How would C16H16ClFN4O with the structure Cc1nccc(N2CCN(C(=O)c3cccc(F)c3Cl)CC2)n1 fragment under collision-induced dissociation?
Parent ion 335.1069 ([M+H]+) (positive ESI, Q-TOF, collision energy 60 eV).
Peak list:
dominant (30-100%)	128.9906 [C6H3ClF+] 156.9855 [C7H3ClFO+]
intermediate (5-30%)	95.0606 [C5H7N2+] 108.9843 [C6H2Cl+]
minor (0-5%)	94.0527 [C5H6N2+] 109.0762 136.0872 [C7H10N3+] 146.0405 [C9H5FN+] 226.0434 [C11H10ClFNO+]
